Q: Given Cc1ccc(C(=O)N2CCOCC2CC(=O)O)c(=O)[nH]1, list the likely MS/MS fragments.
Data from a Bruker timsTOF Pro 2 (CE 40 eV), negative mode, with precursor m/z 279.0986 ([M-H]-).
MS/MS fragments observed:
108.046, 1.00 C6H6NO-;
177.067, 0.69 C9H9N2O2-;
193.062, 0.21 C9H9N2O3-;
235.110, 0.15 C12H15N2O3-;
133.041, 0.13 C7H5N2O-;
144.067, 0.13 C6H10NO3-;
147.056, 0.11 C8H7N2O-;
101.025, 0.11 C4H5O3-;
175.051, 0.09 C9H7N2O2-;
195.078, 0.07 C9H11N2O3-;
150.056, 0.06 C8H8NO2-;
165.067, 0.06 C8H9N2O2-;
152.035, 0.05 C7H6NO3-;
83.014, 0.03 C4H3O2-;
134.025, 0.03 C7H4NO2-;
107.039, 0.02 C6H5NO-
